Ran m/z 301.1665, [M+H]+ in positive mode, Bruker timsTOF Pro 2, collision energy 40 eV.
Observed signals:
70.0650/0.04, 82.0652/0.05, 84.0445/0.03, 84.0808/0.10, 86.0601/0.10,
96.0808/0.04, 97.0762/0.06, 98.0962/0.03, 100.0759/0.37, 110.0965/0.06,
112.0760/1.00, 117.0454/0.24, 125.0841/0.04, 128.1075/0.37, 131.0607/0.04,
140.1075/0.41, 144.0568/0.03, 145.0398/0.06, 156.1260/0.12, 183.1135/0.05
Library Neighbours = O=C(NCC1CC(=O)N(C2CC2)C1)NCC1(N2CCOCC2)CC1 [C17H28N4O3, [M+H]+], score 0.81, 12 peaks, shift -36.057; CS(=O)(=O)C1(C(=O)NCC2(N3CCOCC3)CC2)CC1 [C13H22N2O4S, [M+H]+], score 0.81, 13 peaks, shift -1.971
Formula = C16H20N4O2
Diagnostic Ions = 100.0759 = methylene-morpholinium
Groups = amide, tertiary amine, nitrile, pyridine, morpholine
Smiles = c1nc(C(=O)NCC2(N3CCOCC3)CC2)c(C)cc1C#N
